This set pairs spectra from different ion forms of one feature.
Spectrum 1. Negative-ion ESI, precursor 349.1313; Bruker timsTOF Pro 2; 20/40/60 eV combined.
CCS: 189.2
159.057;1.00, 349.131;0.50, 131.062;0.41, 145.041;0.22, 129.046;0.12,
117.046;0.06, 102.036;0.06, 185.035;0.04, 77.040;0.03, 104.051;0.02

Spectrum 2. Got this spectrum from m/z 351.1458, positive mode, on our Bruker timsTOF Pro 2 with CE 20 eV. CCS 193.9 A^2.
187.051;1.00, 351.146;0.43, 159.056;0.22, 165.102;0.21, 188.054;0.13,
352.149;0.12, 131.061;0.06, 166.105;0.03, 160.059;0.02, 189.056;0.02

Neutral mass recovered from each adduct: 350.1386 from 349.1313 as [M-H]-; 350.1385 from 351.1458 as [M+H]+.
formula	C19H18N4O3
fragments	from the [M+H]+ precursor, 187.051 C10H7N2O2+, 165.102 C9H13N2O+, 159.056 C9H7N2O+, 131.061 C8H7N2+
smiles	CC(=O)N(C)c1ccc(NC(=O)Cn2c(=O)cnc3ccccc32)cc1
